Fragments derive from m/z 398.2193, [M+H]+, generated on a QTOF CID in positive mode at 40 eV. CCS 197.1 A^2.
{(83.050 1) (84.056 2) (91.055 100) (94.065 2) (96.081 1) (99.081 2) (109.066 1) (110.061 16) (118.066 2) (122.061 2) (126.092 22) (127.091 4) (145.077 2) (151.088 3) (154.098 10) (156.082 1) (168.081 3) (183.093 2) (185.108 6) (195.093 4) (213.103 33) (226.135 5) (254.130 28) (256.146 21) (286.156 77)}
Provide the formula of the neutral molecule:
C21H27N5O3
Which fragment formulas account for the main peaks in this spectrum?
286.156 C16H20N3O2+; 254.130 C15H16N3O+; 213.103 C13H13N2O+; 126.092 C7H12NO+; 91.055 C7H7+
Any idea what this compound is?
4-(3-benzyl-1,2,4-oxadiazol-5-yl)-4-methoxy-1-[(5-propyl-1,2,4-oxadiazol-3-yl)methyl]piperidine
Any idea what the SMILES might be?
CCCc1nc(CN2CCC(OC)(c3nc(Cc4ccccc4)no3)CC2)no1
